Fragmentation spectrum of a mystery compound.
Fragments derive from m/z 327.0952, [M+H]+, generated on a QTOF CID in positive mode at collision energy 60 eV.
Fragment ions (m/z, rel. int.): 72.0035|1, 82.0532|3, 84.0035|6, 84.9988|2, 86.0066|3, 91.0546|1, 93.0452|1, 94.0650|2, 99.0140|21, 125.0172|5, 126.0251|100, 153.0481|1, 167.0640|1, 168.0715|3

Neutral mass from [M+H]+: 327.0952 - 1.0073 = 326.0879 Da.
Of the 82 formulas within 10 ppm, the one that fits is C13H18N4O2S2 (+2.5 ppm, RDBE 7).
Fragment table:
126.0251 C5H6N2S+, loss of C8H13N2O2S
125.0172 C5H5N2S+, loss of C8H14N2O2S
99.0140 C4H5NS+, loss of C9H14N3O2S
Best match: CCn1cc(S(=O)(=O)Nc2nc3c(s2)CC(C)CC3)cn1 [C13H18N4O2S2]
